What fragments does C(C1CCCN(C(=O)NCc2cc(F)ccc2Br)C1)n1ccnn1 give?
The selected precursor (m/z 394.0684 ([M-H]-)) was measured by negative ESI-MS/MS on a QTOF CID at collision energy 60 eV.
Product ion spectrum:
> 30 %:
78.9194 [Br-]
5–30 %:
148.0198
≤ 5 %:
128.0138 [C8H2NO-]
CCS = 183.6
